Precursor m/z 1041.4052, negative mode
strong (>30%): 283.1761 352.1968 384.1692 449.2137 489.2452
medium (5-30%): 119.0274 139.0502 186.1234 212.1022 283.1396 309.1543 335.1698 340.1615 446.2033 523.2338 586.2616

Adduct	[M+Cl]-
Formula	C43H66N12O12S2
Precursor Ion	C43H66ClN12O12S2-
Class	Carboxylic acids and derivatives / Amino acids, peptides, and analogues
Np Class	Amino acids and Peptides > Oligopeptides
Name	oxystin
Smiles	CCC(C)C1NC(=O)C(Cc2ccc(O)cc2)NC(=O)C(N)CSSCC(C(=O)N2CCCC2C(=O)NC(CC(C)C)C(=O)NCC(N)=O)NC(=O)C(CC(N)=O)NC(=O)C(CCC(N)=O)NC1=O
Instrument	Orbitrap ID-X
Collision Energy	30% (normalized)
